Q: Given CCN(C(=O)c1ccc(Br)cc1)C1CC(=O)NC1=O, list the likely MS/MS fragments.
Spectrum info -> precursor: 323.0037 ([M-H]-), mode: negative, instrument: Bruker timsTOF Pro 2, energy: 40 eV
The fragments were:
78.9190;100% / 116.0509;12% / 154.9496;56% / 180.0104;15% / 323.0018;74%
